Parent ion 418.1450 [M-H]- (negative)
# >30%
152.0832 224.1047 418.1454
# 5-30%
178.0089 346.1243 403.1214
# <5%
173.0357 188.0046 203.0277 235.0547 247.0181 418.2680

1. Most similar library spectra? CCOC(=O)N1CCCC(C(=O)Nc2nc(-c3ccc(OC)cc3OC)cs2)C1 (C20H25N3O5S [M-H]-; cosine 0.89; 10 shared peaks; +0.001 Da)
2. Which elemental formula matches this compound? C20H25N3O5S
3. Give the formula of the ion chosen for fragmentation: C20H24N3O5S-
4. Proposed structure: CCOC(=O)N1CCC(C(=O)Nc2nc(-c3ccc(OC)cc3OC)cs2)CC1
5. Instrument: Bruker timsTOF Pro 2
6. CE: stepped 20/40/60 eV
7. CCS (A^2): 215.2
